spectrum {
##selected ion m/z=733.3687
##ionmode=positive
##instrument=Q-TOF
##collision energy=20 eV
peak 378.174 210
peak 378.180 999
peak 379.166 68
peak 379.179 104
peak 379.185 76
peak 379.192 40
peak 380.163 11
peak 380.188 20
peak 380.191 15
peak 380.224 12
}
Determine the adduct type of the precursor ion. [2M+Na]+. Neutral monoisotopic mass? 355.1896. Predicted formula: C20H25N3O3. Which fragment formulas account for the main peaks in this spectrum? 378.180 C20H25N3NaO3+. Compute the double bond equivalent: 10.
